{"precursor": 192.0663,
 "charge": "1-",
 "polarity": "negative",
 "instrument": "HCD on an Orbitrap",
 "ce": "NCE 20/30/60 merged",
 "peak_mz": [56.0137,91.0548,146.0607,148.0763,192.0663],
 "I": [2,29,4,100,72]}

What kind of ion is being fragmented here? [M-H]-. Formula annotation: C10H11NO3. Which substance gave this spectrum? 4-Methylhippuric acid. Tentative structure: Cc1ccc(C(=O)NCC(=O)O)cc1.
